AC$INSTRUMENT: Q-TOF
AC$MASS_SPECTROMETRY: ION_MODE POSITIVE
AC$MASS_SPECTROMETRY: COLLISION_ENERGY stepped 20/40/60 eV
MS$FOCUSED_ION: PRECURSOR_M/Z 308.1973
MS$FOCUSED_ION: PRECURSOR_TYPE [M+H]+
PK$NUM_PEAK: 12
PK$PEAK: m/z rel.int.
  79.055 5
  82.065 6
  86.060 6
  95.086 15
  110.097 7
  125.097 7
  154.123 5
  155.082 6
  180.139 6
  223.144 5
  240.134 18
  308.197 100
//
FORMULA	C16H25N3O3
SMILES	CCc1noc(COC2CN(C3CCOC4(CCC4)C3)C2)n1
